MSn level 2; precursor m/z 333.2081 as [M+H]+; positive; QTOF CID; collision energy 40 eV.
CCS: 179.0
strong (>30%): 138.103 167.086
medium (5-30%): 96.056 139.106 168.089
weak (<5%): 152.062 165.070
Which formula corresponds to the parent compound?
C21H24N4
Annotated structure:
c1cc(-c2ccccc2)ccc1CNCc1nnc2n1CCCCC2
